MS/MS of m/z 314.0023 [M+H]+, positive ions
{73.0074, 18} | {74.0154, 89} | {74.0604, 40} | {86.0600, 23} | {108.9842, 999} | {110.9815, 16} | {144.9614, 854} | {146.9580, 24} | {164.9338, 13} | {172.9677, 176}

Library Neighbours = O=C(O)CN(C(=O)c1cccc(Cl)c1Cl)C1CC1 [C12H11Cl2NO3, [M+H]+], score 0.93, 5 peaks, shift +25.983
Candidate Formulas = C12H6F3N3S2 (-1.6 ppm), C10H13Cl2NO4S (+2.5 ppm), C14HF6NO (-3.9 ppm), C9H2ClF2N7O2 (+7.6 ppm), C10H8N3O5PS (+8.9 ppm); 73 CHNOPSFCl formulas within 10 ppm
Formula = C10H13Cl2NO4S
Fragments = 144.9614 C6H3Cl2+; 108.9842 C6H2Cl+; 74.0604 C3H8NO+; 74.0154 C6H2+
Name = 3,4-dichloro-N,N-bis(2-hydroxyethyl)benzene-1-sulfonamide
Smiles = O=S(=O)(c1ccc(Cl)c(Cl)c1)N(CCO)CCO
Instrument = Bruker timsTOF Pro 2
Collision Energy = 60 eV
